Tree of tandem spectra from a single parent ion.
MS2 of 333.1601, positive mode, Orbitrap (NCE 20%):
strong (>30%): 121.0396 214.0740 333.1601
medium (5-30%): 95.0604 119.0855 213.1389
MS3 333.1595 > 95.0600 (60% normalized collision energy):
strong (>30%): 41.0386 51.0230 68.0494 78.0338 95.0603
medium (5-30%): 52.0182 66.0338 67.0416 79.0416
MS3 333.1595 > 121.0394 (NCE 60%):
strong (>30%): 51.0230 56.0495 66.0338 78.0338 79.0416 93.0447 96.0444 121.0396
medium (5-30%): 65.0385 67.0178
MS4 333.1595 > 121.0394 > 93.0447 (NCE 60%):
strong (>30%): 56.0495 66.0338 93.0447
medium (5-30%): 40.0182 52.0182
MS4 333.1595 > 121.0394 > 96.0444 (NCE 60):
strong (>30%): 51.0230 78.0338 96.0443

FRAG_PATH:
C21H21N2O2+ -(C16H14O2)-> C5H7N2+
C21H21N2O2+ -(C15H16O)-> C6H5N2O+ -(CO)-> C5H5N2+
- Name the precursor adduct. [M+H]+
- Elemental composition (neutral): C21H20N2O2
- Propose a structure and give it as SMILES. c1(CC)ccccc1COc1ccccc1C(=O)Nc1cccnc1
- Which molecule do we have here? Ly93
